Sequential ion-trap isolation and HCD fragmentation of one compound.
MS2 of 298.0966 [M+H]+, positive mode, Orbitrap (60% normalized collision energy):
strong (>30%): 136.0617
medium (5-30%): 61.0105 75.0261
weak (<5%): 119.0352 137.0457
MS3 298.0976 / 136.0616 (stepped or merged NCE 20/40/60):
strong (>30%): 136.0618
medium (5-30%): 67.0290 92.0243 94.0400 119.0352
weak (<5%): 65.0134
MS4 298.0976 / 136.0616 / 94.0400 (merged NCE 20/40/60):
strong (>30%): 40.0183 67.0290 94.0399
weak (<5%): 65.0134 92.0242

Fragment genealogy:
C11H16N5O3S+, minus C6H10O3S gives C5H6N5+, minus CH2N2 gives C4H4N3+
Q: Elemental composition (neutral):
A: C11H15N5O3S
Q: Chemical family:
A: 5-deoxyribonucleosides / 5-deoxy-5-thionucleosides
Q: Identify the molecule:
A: Methylthioadenosine
Q: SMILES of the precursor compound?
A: CSCC1OC(n2cnc3c(N)ncnc32)C(O)C1O
Q: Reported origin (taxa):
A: Homo sapiens, Ephedra distachya, Arabidopsis thaliana
